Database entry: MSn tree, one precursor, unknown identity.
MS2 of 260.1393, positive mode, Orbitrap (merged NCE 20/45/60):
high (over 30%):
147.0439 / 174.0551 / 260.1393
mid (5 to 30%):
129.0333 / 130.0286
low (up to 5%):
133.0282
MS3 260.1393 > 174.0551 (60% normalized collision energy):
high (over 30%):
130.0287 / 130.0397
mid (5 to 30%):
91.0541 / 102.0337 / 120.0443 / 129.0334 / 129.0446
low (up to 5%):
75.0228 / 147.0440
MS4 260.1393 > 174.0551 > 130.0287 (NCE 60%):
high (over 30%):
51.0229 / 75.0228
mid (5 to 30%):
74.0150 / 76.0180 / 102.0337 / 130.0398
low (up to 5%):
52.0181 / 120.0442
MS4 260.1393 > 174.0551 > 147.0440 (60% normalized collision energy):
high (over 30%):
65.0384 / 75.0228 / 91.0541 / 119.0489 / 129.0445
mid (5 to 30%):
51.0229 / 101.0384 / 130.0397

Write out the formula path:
C14H18N3O2+ -(C4H10N2)-> C10H8NO2+ -(C2H4O)-> C8H4NO+
C14H18N3O2+ -(C4H10N2)-> C10H8NO2+ -(CHN)-> C9H7O2+
ADDUCT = [M+H]+
FORMULA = C14H17N3O2
SMILES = O=C1c2ccccc2C(=O)N1CCN1CCNCC1
